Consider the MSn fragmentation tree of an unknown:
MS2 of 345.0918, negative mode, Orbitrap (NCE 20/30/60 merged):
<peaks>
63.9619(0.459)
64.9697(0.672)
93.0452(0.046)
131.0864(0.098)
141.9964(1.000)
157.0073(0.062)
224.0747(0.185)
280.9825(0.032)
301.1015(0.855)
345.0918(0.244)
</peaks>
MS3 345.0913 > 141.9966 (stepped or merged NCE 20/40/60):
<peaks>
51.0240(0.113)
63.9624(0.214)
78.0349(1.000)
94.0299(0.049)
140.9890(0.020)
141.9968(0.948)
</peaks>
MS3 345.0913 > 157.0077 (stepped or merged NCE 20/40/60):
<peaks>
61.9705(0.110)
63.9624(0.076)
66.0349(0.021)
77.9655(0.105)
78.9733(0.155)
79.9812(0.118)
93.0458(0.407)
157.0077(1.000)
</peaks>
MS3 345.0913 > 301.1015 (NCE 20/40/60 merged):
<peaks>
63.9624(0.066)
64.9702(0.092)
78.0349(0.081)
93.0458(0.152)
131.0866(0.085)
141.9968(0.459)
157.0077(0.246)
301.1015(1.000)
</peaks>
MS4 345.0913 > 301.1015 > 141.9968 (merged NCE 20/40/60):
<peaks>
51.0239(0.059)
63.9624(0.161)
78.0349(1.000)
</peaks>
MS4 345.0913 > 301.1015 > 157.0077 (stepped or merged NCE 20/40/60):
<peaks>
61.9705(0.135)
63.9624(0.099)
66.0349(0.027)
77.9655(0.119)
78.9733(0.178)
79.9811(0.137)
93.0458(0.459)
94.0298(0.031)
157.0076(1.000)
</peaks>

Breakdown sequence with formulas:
C17H17N2O4S- -(C12H13NO2)-> C5H4NO2S-
C17H17N2O4S- -(C12H12O2)-> C5H5N2O2S-
C17H17N2O4S- -(CO2)-> C16H17N2O2S- -(C11H13N)-> C5H4NO2S-
C17H17N2O4S- -(CO2)-> C16H17N2O2S- -(C11H12)-> C5H5N2O2S-
{"adduct": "[M-H]-", "formula": "C17H18N2O4S", "smiles": "O=C(O)c1cncc(S(=O)(=O)N2CCC(Cc3ccccc3)C2)c1"}
